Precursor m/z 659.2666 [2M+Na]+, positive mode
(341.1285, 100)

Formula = C17H19FN2O3
Instrument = Bruker timsTOF Pro 2
Collision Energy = 20 eV
Ccs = 235.6
